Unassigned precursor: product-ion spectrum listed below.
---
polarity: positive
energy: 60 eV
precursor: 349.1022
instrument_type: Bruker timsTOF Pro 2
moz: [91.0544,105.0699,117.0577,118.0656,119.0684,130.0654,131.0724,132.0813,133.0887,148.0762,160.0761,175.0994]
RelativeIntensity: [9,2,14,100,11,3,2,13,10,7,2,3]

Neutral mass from [M+H]+: 349.1022 - 1.0073 = 348.0949 Da.
Considering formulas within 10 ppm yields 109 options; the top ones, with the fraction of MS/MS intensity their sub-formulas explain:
C7H13ClF4N10 0.0 ppm, 100%
C11H17ClN6O5 +0.1 ppm, 100%
C10H17N6O6P +0.6 ppm, 100%
C17H17FN2O3S +1.5 ppm, 100%
C16H16N2O7 -2.4 ppm, 100%
The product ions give C17H17FN2O3S and C16H16N2O7 the same support; formula: C17H17FN2O3S (+1.5 ppm, RDBE 10).
Explained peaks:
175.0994 C11H13NO+, loss of C6H5FNO2S
148.0762 C9H10NO+, loss of C8H8FNO2S
133.0887 C9H11N+, loss of C8H7FNO3S
132.0813 C9H10N+, loss of C8H8FNO3S
118.0656 C8H8N+, loss of C9H10FNO3S
117.0577 C8H7N+, loss of C9H11FNO3S
91.0544 C7H7+, loss of C10H11FN2O3S; benzyl/tropylium
Hit: 1-acetyl-N-(3-fluorophenyl)-2-methyl-2,3-dihydro-1H-indole-5-sulfonamide, C17H17FN2O3S, CC(=O)N1c2ccc(S(=O)(=O)Nc3cccc(F)c3)cc2CC1C
Stereochemical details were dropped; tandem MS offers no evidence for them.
